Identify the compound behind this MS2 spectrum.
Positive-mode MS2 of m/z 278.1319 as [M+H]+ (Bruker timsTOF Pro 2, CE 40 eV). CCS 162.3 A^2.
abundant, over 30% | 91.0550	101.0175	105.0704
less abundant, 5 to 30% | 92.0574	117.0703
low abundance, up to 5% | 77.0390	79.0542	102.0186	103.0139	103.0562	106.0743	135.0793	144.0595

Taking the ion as [M+H]+, the neutral mass is 278.1319 - 1.0073 = 277.1246 Da.
Taking C14H19N3OS from the 19 candidates at 10 ppm (-0.9 ppm error, RDBE 7).
The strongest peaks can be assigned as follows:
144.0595 C5H10N3S+, loss of C9H10O
117.0703 C9H9+, loss of C5H11N3OS
105.0704 C8H9+, loss of C6H11N3OS
101.0175 C3H5N2S+, loss of C11H15NO
91.0550 C7H7+, loss of C7H13N3OS; benzyl/tropylium
79.0542 C6H7+, loss of C8H13N3OS
For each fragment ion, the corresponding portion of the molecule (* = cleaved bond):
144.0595 *N(C)Cc1nnc(C)s1
117.0703 *CCC(*)c1ccccc1
105.0704 *CC(*)c1ccccc1
101.0175 *c1nnc(C)s1
Correct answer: Cc1nnc(CN(C)C(CCO)c2ccccc2)s1 with formula C14H19N3OS
